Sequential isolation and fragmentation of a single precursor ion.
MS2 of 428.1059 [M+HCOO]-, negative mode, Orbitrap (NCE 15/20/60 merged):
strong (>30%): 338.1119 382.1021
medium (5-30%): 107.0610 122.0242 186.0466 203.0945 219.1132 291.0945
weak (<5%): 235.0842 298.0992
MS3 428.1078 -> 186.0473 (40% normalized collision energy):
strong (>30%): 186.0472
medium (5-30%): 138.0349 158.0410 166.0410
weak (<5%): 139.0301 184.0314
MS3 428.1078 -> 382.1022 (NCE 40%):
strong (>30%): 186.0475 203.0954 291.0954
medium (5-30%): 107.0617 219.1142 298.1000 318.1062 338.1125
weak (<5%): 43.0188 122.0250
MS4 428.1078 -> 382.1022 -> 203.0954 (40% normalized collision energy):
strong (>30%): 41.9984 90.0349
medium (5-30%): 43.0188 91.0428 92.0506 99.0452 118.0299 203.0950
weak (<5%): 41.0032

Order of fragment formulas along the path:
C18H17F3N3O6- -(CH2O2)-> C17H15F3N3O4- -(C5H2F3N2O2)-> C12H13NO2-
1. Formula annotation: C17H16F3N3O4
2. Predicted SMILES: O=C(O)c1cnn(-c2cccc(NC(=O)C3CCCOC3)c2)c1C(F)(F)F
